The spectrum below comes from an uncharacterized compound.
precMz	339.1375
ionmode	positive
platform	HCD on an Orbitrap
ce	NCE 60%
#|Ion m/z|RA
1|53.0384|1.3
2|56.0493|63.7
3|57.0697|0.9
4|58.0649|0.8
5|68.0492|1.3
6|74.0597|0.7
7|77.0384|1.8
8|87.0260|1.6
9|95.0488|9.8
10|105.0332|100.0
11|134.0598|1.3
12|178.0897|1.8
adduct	[M+H]+
diagnostic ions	105.0332 = benzoyl
formula	C16H22N2O4S
smiles	CC(C)CS(=O)(=O)C1CN(C(=O)CNC(=O)c2ccccc2)C1
